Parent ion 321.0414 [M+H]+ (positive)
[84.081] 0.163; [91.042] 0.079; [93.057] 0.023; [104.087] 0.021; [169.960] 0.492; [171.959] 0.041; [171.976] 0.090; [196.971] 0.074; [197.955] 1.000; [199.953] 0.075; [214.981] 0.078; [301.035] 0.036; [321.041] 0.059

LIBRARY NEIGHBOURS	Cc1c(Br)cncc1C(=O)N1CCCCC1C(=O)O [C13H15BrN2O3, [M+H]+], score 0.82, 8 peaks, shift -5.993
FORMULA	C12H15BrF2N2O
FRAGMENTS	301.035 C12H15BrFN2O+, 214.981 C7H8BrN2O+, 197.955 C7H5BrNO+, 171.976 C6H7BrN+, 169.960 C6H5BrN+, 91.042 C6H5N+, 84.081 C5H10N+
SMILES	Cc1c(Br)cncc1C(=O)NC(C)(C)C(C)(F)F
INSTRUMENT	Bruker timsTOF Pro 2
COLLISION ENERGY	40 eV
CCS	164.4
